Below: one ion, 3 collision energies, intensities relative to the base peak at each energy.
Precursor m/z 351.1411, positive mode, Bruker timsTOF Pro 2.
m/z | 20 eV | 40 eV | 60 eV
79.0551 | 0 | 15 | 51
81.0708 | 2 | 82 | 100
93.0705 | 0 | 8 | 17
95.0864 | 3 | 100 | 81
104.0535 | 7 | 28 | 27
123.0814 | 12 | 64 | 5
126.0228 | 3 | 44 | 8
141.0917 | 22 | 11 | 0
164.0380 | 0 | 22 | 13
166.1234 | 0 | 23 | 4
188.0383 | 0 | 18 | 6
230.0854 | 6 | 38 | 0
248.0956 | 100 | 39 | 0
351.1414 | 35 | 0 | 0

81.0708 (C6H9+) becomes the base peak at high energy, while 248.0956 (C10H18NO4S+) holds that role at low energy.
ADDUCT	[M+H]+
FRAGMENTS	248.0956 C10H18NO4S+; 230.0854 C10H16NO3S+; 188.0383 C7H10NO3S+; 166.1234 C10H16NO+; 164.0380 C5H10NO3S+; 141.0917 C8H13O2+; 123.0814 C8H11O+; 104.0535 C4H10NS+
FORMULA	C14H26N2O4S2
SMILES	CC1CCC(CCC(=O)NCCS(=O)(=O)N2CCSCC2)O1
